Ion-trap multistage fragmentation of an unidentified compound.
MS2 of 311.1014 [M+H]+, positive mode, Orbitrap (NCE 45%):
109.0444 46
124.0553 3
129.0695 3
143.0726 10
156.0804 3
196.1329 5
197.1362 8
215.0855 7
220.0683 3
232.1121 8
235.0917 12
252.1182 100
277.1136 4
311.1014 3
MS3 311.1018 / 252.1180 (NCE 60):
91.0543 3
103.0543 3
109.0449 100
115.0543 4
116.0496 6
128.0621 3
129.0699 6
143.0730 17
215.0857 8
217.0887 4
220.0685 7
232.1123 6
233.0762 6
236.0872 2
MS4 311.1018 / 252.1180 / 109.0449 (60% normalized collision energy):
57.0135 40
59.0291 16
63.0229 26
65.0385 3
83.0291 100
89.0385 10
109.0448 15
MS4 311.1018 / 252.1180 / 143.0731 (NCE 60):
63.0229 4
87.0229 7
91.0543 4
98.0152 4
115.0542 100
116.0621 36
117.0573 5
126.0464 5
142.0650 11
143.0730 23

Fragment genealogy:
C18H16FN2S+, minus CHNS gives C17H15FN+, minus C10H9N gives C7H6F+
C18H16FN2S+, minus CHNS gives C17H15FN+, minus C7H6F gives C10H9N+
{"formula": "C18H15FN2S", "smiles": "Fc1ccc(C2NC(=S)NC3=C2CCc2ccccc23)cc1"}
